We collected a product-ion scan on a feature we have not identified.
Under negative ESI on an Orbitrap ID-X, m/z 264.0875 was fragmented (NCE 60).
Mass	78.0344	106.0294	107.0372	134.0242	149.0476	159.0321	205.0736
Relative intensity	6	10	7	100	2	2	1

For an [M-H]- ion, the uncharged species has mass 264.0875 + 1.0073 = 265.0948 Da.
Formula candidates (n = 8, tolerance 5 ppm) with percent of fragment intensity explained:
C11H17F2NO2S -0.1 ppm, 20%
C13H15NO5 -0.9 ppm, 100%
C8H16ClN5O3 +2.3 ppm, 12%
C7H16N5O4P +3.0 ppm, 22%
C14H16FNOS +4.2 ppm, 19%
Formula C13H15NO5 matches the most product ion signal (-0.9 ppm, 7 rings plus double bonds).
Observed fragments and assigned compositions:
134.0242 C7H4NO2-, loss of C6H10O3
107.0372 C6H5NO-, loss of C7H9O4
106.0294 C6H4NO-, loss of C7H10O4
78.0344 C5H4N-, loss of C8H10O5
Here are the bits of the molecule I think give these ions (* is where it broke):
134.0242 *Nc1ccc(*)cc1C(=O)O
The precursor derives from 5-methoxy-2-[(2S)-oxolane-2-amido]benzoic acid (C13H15NO5), SMILES COc1ccc(NC(=O)C2CCCO2)c(C(=O)O)c1.
